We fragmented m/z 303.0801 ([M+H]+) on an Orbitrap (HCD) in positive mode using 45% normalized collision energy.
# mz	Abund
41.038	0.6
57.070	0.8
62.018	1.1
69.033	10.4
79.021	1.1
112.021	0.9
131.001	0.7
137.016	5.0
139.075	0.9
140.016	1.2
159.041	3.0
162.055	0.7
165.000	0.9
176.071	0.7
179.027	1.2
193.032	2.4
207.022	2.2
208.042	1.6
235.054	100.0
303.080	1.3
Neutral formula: C15H14N2O3S
Fragment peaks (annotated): 235.054 C11H11N2O2S+; 137.016 C6H5N2S+; 69.033 C4H5O+
Equivalents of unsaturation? 10
Please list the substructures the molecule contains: amide, benzene ring, thiazole
Elucidated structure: O=C(Nc1nc(-c2ccc3c(c2)OCCO3)cs1)C1CC1
